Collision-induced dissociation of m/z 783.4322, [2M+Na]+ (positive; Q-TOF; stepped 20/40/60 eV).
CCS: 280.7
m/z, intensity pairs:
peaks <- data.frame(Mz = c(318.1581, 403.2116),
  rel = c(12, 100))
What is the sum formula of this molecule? C22H28N4O2. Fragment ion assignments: 403.2116 C22H28N4NaO2+; 318.1581 C18H21N3NaO+. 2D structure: CC(C)NC(=O)N1CCC(C(=O)NC(c2ccccc2)c2ccccn2)CC1. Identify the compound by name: N4-[phenyl(pyridin-2-yl)methyl]-N1-(propan-2-yl)piperidine-1,4-dicarboxamide.
